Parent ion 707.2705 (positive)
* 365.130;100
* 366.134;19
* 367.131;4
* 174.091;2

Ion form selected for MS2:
[2M+Na]+
State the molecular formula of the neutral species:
C19H22N2O2S
Structure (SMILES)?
CCc1sc(C(=O)NCCN2CCc3ccccc3C2=O)cc1C
Which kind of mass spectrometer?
Bruker timsTOF Pro 2
Which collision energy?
60 eV
Collision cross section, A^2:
268.0
